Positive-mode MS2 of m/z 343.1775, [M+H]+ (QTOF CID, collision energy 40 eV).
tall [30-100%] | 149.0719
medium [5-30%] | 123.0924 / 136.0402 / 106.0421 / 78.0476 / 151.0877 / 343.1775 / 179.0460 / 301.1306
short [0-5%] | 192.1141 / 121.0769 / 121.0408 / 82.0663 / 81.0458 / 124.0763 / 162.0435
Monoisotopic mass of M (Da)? 342.1692. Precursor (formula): C18H23N4O3+. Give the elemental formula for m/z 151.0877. C8H11N2O+. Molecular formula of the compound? C18H22N4O3. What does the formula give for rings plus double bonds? 10. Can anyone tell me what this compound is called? N-[(4-nitrophenyl)methyl]-N-(propan-2-yl)-4H,5H,6H,7H-pyrazolo[1,5-a]pyridine-3-carboxamide. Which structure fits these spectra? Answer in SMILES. CC(C)N(Cc1ccc([N+](=O)[O-])cc1)C(=O)c1cnn2c1CCCC2.
